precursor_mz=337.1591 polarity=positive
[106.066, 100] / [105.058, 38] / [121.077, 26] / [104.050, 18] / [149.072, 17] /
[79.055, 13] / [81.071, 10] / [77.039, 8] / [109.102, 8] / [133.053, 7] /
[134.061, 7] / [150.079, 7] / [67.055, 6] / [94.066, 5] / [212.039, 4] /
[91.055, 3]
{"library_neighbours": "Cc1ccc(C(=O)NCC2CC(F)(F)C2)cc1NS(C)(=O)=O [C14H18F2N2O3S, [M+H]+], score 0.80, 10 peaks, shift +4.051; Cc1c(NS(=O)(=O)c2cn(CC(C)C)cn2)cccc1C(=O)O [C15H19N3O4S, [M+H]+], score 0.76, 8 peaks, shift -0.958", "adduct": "[M+H]+", "candidate_formulas": "C17H24N2O3S (+3.2 ppm), C19H22F2O3 (-5.6 ppm), C19H25ClO3 (+7.7 ppm), C9H23ClF2N6O3 (+8.9 ppm); 49 CHNOPSFCl formulas within 10 ppm", "formula": "C17H24N2O3S", "groups": "amide, aniline nitrogen, sulfonamide, benzene ring", "smiles": "Cc1ccc(C(=O)NCC2CC3CCC2C3)cc1NS(C)(=O)=O", "name": "N-({bicyclo[2.2.1]heptan-2-yl}methyl)-3-methanesulfonamido-4-methylbenzamide", "instrument": "Bruker timsTOF Pro 2", "collision_energy": "60 eV"}
